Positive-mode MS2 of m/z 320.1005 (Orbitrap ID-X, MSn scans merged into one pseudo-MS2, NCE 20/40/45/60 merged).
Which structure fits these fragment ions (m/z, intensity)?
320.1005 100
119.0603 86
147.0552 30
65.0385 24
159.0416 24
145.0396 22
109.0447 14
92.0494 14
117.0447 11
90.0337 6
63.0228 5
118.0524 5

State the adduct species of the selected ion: [M+H]+
Deduce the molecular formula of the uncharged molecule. C16H12F3N3O
MS2 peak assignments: 159.0416 C8H6F3+, 147.0552 C8H7N2O+, 145.0396 C8H5N2O+, 119.0603 C7H7N2+, 109.0447 C7H6F+
SMILES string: c1ccc(CNC(=O)c2c[nH]c3ncccc23)cc1C(F)(F)F
What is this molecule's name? N-{[3-(TRIFLUOROMETHYL)PHENYL]METHYL}-1H-PYRROLO[2,3-B]PYRIDINE-3-CARBOXAMIDE
